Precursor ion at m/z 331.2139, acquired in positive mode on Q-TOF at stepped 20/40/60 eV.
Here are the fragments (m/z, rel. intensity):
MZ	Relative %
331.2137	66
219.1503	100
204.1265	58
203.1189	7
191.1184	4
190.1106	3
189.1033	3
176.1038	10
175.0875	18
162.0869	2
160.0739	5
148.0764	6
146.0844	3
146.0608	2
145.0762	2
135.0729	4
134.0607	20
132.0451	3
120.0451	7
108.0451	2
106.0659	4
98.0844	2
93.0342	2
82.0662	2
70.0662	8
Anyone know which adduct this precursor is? [M+H]+. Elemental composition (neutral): C18H26N4O2. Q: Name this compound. 1-(2-ethoxyphenyl)-4-{[5-(propan-2-yl)-1,2,4-oxadiazol-3-yl]methyl}piperazine. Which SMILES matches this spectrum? CCOc1ccccc1N1CCN(Cc2noc(C(C)C)n2)CC1.
